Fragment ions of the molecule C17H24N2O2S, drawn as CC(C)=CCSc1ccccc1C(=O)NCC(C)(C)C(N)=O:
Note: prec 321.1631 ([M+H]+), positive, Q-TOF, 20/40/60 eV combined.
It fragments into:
100.0756 (3)[C5H10NO+] 109.0109 (13)[C6H5S+] 137.0063 (39)[C7H5OS+] 163.0214 (3)[C9H7OS+] 163.0581 (4)[C10H11S+] 166.0319 (4)[C8H8NOS+] 205.0690 (6)[C12H13OS+] 208.0798 (13)[C11H14NOS+] 236.0746 (100)[C12H14NO2S+] 253.1005 (6)[C12H17N2O2S+] 304.1371 (29)[C17H22NO2S+]
CCS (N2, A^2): 175.1
